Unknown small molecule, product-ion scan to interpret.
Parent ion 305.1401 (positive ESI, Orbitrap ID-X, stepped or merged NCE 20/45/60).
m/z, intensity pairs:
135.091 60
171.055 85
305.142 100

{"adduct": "[M+H-H2O]+", "formula": "C18H18N4O2", "smiles": "O=C(Cn1cc(-c2ccccc2)ncc1=O)NCCn1cccc1"}
